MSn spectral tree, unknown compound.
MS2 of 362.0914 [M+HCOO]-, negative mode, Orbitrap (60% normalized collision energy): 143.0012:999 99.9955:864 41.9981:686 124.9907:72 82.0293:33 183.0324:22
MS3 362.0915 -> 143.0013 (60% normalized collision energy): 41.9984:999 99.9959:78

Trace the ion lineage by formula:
C17H17ClN3O4- -(C12H13NO3)-> C5H4ClN2O-
Deduce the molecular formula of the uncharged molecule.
C16H16ClN3O2
Identify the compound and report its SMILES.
O=C1CCC(NC(=O)c2cc(Cl)c[nH]2)C(c2ccccc2)N1
